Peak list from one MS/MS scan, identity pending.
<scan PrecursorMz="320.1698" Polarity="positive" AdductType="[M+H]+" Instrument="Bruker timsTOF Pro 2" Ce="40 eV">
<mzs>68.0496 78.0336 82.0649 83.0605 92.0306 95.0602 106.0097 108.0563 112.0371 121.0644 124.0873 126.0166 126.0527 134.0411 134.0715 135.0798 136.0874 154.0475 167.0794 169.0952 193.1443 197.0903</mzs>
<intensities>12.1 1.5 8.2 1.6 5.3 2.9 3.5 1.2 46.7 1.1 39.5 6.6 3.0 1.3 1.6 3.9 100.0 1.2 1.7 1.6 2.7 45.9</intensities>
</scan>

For [M+H]+ the neutral molecule weighs 320.1698 - 1.0073 = 319.1625.
A 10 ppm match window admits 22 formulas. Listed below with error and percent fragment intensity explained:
C13H20F3N5O +1.7 ppm, 100%
C9H22N9O2P -2.8 ppm, 97%
C15H21N5O3 -6.0 ppm, 97%
For C13H20F3N5O, m/z 92.0306 corresponds to C3H4F2N+; C15H21N5O3 offers no such fragment.
Preferred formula C13H20F3N5O -- +1.7 ppm, RDBE 5, strongest fragment support.
Main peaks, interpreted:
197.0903 C7H12F3N2O+, loss of C6H9N3
136.0874 C7H10N3+, loss of C6H11F3N2O
126.0166 C3H3F3NO+, loss of C10H18N4
124.0873 C6H10N3+, loss of C7H11F3N2O
112.0371 C3H5F3N+, loss of C10H16N4O
82.0649 C5H8N+, loss of C8H13F3N4O
68.0496 C4H6N+, loss of C9H15F3N4O
Matched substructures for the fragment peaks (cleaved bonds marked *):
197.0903 *CN(C)C(C)C(=O)NCC(F)(F)F
136.0874 *Cc1nnc(C2CC2)n1C
126.0166 *C(=O)NCC(F)(F)F
124.0873 *c1nnc(C2CC2)n1C
Correct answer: CC(C(=O)NCC(F)(F)F)N(C)Cc1nnc(C2CC2)n1C with formula C13H20F3N5O
